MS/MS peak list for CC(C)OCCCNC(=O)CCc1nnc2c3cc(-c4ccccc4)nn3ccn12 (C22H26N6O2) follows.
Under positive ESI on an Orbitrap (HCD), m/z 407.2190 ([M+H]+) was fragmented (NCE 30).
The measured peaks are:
112.0756 51 C6H10NO+
192.0630 696
290.1039 999 C16H12N5O+
347.1612 295 C19H19N6O+
365.1717 131 C19H21N6O2+
407.2187 83 C22H27N6O2+
